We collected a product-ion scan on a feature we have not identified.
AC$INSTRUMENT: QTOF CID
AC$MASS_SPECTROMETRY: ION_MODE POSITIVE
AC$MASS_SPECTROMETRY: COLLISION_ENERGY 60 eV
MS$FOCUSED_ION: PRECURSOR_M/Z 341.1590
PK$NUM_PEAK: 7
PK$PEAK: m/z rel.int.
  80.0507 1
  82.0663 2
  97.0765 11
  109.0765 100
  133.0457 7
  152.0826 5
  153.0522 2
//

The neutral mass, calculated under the [M+H]+ assumption, is 341.1590 - 1.0073 = 340.1517 Da.
Of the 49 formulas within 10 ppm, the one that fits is C16H19F3N4O (+1.8 ppm, RDBE 8).
Explaining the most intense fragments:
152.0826 C7H10N3O+, loss of C9H10F3N
109.0765 C6H9N2+, loss of C10H11F3N2O
97.0765 C5H9N2+, loss of C11H11F3N2O
Putative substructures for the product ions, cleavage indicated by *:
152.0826 *C(=O)NCc1cnn(C)c1C
109.0765 *Cc1cnn(C)c1C
97.0765 *c1cnn(C)c1C
What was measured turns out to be c1ccc(C(C)NC(=O)NCc2cnn(C)c2C)cc1C(F)(F)F, i.e. C16H19F3N4O.
